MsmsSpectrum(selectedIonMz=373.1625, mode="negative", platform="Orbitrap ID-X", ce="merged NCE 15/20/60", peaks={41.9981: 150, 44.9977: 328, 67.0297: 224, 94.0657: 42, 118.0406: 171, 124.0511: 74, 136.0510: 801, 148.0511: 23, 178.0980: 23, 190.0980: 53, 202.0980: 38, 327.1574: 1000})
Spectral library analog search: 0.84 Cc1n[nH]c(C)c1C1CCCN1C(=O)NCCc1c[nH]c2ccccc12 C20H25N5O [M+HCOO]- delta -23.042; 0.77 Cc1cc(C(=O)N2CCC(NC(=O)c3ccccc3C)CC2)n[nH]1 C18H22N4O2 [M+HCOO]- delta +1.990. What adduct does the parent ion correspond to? [M+HCOO]-. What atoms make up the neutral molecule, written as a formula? C16H20N6O2. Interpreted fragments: 327.1574 C16H19N6O2-, 136.0510 C6H6N3O-, 118.0406 C6H4N3-, 67.0297 C3H3N2-, 41.9981 CNO-. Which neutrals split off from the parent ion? CH2O2 (formic acid from the adduct) to 327.1574. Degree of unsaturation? 10. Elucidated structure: CNC(=O)c1ccn(C2CCCN(c3ccncc3C(N)=O)C2)n1.
